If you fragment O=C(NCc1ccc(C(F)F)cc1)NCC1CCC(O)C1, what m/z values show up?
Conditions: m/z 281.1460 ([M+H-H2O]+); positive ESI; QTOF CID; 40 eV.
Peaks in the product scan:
77.0385 : 0.107 [C6H5+] / 79.0550 : 0.034 / 81.0712 : 0.197 [C6H9+] / 91.0543 : 0.183 [C7H7+] / 98.0965 : 0.124 [C6H12N+] / 134.0720 : 0.141 / 141.0511 : 1.000 [C8H7F2+] / 142.0587 : 0.040 [C8H8F2+]
CCS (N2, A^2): 164.1
